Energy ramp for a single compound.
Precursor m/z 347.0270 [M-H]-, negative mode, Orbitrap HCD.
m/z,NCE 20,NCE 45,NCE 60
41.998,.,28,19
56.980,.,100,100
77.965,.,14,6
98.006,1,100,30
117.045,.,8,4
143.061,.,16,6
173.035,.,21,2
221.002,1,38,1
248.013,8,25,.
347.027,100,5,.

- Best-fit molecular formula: C14H12N4O3S2
- Putative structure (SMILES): Cc1ncc(C(=O)NS(=O)(=O)c2cnn(-c3ccccc3)c2)s1
